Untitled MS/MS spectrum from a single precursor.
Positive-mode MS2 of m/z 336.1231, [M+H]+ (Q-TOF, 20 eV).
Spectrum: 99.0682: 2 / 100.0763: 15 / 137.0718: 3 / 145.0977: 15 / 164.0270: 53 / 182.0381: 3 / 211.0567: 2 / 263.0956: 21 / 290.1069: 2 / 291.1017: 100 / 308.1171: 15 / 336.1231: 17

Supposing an [M+H]+ ion, M works out to 336.1231 - 1.0073 = 335.1158 Da.
68 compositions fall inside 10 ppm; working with C15H18ClN5O2 (+2.7 ppm; RDBE 9).
Fragment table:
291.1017 C14H16ClN4O+, loss of formamide (or NH3 + CO) (CH3NO)
145.0977 C6H13N2O2+, loss of C9H6ClN3
137.0718 C7H9N2O+, loss of C8H10ClN3O
100.0763 C5H10NO+, loss of C10H9ClN4O; methylene-morpholinium
The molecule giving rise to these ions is CC1OCCN(Cc2cn(-c3ccc(Cl)cc3)nn2)C1C(N)=O (C15H18ClN5O2).
